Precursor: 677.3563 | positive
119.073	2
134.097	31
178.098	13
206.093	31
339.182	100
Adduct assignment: [2M+H]+
Which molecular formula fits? C19H22N4O2
Exercise: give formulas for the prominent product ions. 339.182 C19H23N4O2+; 206.093 C10H12N3O2+; 178.098 C9H12N3O+; 134.097 C9H12N+
Rings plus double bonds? 11
Compound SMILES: CCc1ccccc1N1CC(C(=O)N2CCCc3n[nH]cc32)CC1=O
Compound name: 1-(2-ethylphenyl)-4-{2H,4H,5H,6H,7H-pyrazolo[4,3-b]pyridine-4-carbonyl}pyrrolidin-2-one
Instrument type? Bruker timsTOF Pro 2
Collision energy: 20/40/60 eV combined
CCS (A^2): 256.6
